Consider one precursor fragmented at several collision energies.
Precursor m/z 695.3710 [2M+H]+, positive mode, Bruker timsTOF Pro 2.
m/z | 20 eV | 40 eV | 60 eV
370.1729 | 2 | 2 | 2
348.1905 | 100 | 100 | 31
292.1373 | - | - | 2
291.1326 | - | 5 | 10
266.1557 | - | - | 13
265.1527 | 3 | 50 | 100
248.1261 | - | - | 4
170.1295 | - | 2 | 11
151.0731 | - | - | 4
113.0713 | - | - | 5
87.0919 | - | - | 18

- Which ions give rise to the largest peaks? 265.1527 C12H20F3N2O+, 170.1295 C8H16N3O+, 87.0919 C4H11N2+
- Formula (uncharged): C16H24F3N3O2
- Which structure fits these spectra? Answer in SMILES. O=C(NC1CC1)NC1CCN(C(=O)C2CCCC(C(F)(F)F)C2)C1
